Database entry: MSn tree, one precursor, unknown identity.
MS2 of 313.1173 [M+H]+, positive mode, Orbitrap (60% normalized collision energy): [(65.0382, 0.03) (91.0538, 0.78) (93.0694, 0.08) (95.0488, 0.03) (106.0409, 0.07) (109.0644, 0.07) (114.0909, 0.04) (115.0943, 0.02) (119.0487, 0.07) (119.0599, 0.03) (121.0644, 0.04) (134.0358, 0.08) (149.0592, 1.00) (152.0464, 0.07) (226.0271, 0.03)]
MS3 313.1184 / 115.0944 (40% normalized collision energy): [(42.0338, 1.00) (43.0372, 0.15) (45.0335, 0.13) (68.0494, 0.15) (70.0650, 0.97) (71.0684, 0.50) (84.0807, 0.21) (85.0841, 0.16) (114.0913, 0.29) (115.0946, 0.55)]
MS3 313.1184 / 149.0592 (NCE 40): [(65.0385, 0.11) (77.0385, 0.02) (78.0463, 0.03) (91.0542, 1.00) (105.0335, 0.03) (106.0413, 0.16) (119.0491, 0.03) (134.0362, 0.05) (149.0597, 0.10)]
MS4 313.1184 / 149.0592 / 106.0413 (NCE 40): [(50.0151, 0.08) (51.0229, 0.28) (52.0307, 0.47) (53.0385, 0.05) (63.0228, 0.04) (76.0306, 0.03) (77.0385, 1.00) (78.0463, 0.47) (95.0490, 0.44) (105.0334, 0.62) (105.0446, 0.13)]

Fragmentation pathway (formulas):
C17H17N2O4+, minus C8H8N2O2 gives C9H9O2+, minus C2H3O gives C7H6O+
Neutral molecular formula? C17H16N2O4. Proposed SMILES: COc1c(C)cccc1C(=O)Nc1ccc2c(c1)NC(=O)CO2.
